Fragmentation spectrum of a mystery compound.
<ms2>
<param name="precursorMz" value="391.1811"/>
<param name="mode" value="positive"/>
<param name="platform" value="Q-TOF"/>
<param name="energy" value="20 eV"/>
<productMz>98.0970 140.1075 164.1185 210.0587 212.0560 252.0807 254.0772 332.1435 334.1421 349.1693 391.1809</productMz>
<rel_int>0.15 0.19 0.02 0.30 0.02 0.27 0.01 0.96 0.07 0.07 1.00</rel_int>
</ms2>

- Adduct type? [M+H]+
- Elemental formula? C19H26N4O3S
- Candidate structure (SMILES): CC(=O)NC1(c2noc(-c3sc(C4CCCOC4)nc3C)n2)CCCCC1
- Name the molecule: N-(1-{5-[4-methyl-2-(oxan-3-yl)-1,3-thiazol-5-yl]-1,2,4-oxadiazol-3-yl}cyclohexyl)acetamide
